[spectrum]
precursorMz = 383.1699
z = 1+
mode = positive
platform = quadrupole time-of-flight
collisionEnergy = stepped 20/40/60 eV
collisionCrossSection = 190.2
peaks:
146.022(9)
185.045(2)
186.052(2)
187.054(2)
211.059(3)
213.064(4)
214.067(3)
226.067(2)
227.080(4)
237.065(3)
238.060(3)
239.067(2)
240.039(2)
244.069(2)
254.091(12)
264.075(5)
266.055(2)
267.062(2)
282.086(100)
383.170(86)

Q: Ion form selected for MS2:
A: [M+H]+
Q: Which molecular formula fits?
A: C18H21F3N4O2
Q: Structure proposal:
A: CC(C)c1c(C(=O)N2CCC(O)CC2)cnn1-c1ccc(C(F)(F)F)cn1
